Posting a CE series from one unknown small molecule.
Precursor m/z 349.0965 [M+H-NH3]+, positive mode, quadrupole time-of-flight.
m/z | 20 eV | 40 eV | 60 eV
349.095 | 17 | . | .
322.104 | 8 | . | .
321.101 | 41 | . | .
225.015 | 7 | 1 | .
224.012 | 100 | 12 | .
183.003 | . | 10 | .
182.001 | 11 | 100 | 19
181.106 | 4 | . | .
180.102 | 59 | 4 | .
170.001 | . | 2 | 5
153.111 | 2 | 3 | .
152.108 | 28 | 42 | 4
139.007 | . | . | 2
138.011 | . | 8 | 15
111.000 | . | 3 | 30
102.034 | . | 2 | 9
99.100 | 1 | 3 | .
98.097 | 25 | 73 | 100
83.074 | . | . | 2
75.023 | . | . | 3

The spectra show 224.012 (C10H7ClNO3+) as the strongest signal at low energy, with 98.097 (C6H12N+) taking its place at high energy.
1. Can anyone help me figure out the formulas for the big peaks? 321.101 C16H18ClN2O3+, 224.012 C10H7ClNO3+, 182.001 C8H5ClNO2+, 180.102 C10H14NO2+, 152.108 C9H14NO+, 138.011 C7H5ClN+, 98.097 C6H12N+
2. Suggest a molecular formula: C17H20ClN3O4
3. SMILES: CN(C(=O)CCn1c(=O)oc2cc(Cl)ccc21)C1(C(N)=O)CCCC1
